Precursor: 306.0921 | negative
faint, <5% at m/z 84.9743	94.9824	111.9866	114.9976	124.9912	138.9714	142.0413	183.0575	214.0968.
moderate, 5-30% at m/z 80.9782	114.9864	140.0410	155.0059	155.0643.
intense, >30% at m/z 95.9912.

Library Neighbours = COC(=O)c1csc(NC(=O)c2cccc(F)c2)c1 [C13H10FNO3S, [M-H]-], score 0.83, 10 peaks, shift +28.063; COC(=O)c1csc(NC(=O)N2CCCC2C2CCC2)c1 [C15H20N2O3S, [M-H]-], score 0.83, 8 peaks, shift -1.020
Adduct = [M-H]-
Neutral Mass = 307.0991
Formula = C14H17N3O3S
Groups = ester; amide; methoxy; thiophene; pyrazole
Smiles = COC(=O)c1csc(NC(=O)c2cc(C(C)C)nn2C)c1
Instrument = Bruker timsTOF Pro 2
Collision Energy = 60 eV
Ccs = 179.4
